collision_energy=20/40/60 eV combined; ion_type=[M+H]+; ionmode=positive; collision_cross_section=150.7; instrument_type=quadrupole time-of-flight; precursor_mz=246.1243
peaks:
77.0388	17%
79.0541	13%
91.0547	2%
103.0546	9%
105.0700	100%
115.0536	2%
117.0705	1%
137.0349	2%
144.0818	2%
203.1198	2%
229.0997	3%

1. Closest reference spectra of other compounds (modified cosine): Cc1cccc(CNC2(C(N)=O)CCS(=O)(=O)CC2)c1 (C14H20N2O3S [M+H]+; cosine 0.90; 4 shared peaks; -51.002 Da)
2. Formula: C13H15N3O2
3. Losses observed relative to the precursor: H3N (ammonia) to 229.0997
4. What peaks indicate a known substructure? 77.0388 = phenyl
5. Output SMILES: Cc1ccc(CNC(=O)Nc2cc(C)on2)cc1
